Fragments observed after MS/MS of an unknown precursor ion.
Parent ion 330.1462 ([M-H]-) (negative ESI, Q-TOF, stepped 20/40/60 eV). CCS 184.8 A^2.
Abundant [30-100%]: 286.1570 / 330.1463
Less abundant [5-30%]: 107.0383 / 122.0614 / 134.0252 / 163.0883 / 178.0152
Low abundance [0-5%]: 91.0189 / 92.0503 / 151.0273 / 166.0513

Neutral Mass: 331.1532
Fragments: 286.1570 C16H20N3O2-, 178.0152 C8H4NO4-, 163.0883 C9H11N2O-, 134.0252 C7H4NO2-, 122.0614 C7H8NO-, 107.0383 C6H5NO-
Formula: C17H21N3O4
Name: 2-methoxy-4-[3-(1,3,5-trimethyl-1H-pyrazol-4-yl)propanamido]benzoic acid
Smiles: N(C(=O)CCc1c(C)nn(C)c1C)c1ccc(C(=O)O)c(OC)c1
